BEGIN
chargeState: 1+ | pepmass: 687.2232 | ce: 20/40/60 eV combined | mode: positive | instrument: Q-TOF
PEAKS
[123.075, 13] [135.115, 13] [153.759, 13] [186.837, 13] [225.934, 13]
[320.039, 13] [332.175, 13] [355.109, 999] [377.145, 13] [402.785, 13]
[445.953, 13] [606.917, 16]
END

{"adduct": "[2M+Na]+", "neutral_mass": "332.1172", "formula": "C17H17FN2O4", "groups": "carboxylic acid; amide; benzene ring; piperidine; aryl fluoride", "smiles": "O=C(O)C1CCCN(C(=O)Cc2coc(-c3ccc(F)cc3)n2)C1"}
